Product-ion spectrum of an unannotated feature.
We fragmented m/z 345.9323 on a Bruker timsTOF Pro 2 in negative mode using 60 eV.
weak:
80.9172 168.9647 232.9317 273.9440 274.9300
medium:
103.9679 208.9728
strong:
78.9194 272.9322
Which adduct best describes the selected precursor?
[M-H]-
Assigned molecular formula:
C10H10BrN3O2S2
Proposed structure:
Cc1nnc(NS(=O)(=O)c2ccc(Br)cc2C)s1
